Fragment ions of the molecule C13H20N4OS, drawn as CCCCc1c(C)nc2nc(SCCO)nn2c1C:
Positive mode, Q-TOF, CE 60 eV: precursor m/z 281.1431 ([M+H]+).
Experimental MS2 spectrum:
+++ (>30%):
162.090 161.083 [C8H9N4+] 136.088
++ (5-30%):
147.085 134.072 120.056 119.062 94.066
